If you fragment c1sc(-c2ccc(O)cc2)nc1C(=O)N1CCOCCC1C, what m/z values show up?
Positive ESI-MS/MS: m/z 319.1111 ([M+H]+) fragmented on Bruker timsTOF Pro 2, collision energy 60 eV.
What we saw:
Tall: [132.045	119.037	176.017]
Medium: [204.014	203.029	149.006	125.006	144.045]
Short: [104.050	158.007	121.011	175.033]
